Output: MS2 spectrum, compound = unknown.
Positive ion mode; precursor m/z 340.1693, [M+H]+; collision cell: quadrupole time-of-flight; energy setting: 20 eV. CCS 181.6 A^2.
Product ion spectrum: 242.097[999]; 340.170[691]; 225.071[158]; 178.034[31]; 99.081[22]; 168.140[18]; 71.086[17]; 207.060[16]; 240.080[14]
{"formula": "C16H25N3O3S", "smiles": "CCC(CC)C(=O)N1CCN(c2ccccc2S(N)(=O)=O)CC1", "name": "2-[4-(2-ethylbutanoyl)piperazin-1-yl]benzene-1-sulfonamide"}
